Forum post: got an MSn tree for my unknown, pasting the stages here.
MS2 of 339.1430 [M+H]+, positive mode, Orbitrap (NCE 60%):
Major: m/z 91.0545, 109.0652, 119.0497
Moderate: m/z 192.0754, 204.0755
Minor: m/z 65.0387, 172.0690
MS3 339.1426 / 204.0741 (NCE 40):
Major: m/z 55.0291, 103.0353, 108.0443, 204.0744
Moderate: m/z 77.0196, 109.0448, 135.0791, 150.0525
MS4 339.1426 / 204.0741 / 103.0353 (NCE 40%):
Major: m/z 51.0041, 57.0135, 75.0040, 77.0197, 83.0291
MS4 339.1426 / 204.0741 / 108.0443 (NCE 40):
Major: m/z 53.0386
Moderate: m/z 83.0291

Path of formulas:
C16H18F3N4O+, minus C8H9NO gives C8H9F3N3+, minus C3H4FN3 gives C5H5F2+
Give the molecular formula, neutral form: C16H17F3N4O
Suggested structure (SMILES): Cc1cccc(C(=O)NCc2nnc3n2CCC(C(F)(F)F)C3)c1
